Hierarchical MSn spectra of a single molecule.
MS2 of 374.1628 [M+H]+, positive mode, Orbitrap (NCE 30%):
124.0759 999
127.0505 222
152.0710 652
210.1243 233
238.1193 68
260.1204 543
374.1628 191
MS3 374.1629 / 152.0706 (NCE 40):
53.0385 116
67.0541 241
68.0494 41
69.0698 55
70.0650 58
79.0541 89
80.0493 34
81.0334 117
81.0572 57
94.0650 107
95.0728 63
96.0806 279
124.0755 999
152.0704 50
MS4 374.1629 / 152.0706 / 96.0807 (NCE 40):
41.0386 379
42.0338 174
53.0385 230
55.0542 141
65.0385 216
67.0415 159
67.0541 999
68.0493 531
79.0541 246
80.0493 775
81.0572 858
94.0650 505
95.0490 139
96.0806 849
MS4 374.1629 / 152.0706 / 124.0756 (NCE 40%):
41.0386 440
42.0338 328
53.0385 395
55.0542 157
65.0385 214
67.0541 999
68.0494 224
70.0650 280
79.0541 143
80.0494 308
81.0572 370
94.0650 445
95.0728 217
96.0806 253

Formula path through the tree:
C18H21FN5O3+, minus C10H11FN4O gives C8H10NO2+, minus C2O2 gives C6H10N+
C18H21FN5O3+, minus C10H11FN4O gives C8H10NO2+, minus CO gives C7H10NO+
formula	C18H20FN5O3
smiles	O=C(CN1CCCC(c2nc(-c3ccc(F)cc3)no2)C1)N1CCNC1=O
name	1-(2-{3-[3-(4-fluorophenyl)-1,2,4-oxadiazol-5-yl]piperidin-1-yl}acetyl)imidazolidin-2-one
